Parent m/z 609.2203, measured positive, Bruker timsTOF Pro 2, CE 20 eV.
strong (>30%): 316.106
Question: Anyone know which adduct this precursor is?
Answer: [2M+Na]+
Question: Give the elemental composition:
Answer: C17H15N3O2
Question: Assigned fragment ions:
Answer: 316.106 C17H15N3NaO2+
Question: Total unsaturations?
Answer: 12
